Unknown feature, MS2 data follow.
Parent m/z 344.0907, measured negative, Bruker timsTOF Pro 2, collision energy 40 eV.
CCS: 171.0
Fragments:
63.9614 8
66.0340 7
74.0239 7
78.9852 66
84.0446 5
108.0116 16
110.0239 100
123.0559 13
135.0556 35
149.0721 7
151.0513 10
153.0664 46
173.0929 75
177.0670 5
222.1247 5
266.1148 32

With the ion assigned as [M-H]-, the free molecule has mass 344.0907 + 1.0073 = 345.0980.
The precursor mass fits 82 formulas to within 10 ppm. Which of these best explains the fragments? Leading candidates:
C10H16F4N5O2P +0.6 ppm, 97%
C11H18F3N3O4S +2.8 ppm, 93%
C11H21F2N3O3S2 -3.7 ppm, 92%
C13H19N3O6S -4.3 ppm, 100%
m/z 63.9614 unexplained by C10H16F4N5O2P; explained by C13H19N3O6S as O2S-.
Fragment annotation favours C13H19N3O6S, with a -4.3 ppm error and RDBE of 6.
Taking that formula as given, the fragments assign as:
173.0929 C7H13N2O3-, loss of C6H5NO3S
153.0664 C7H9N2O2-, loss of C6H9NO4S
135.0556 C7H7N2O-, loss of C6H11NO5S
110.0239 C5H4NO2-, loss of C8H14N2O4S
78.9852 CH3O2S-, loss of C12H15N3O4
Substructure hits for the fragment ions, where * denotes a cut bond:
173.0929 *N1CCOC(CN(*)CC(=O)O)C1
153.0664 *OCCN(*)C(=O)c1ccc[nH]1
110.0239 *C(=O)N1CCOC(*)C1
78.9852 *S(C)(=O)=O
So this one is 2-(N-{[4-(1H-pyrrole-2-carbonyl)morpholin-2-yl]methyl}methanesulfonamido)acetic acid, C13H19N3O6S, with SMILES CS(=O)(=O)N(CC(=O)O)CC1CN(C(=O)c2ccc[nH]2)CCO1.
WARNING: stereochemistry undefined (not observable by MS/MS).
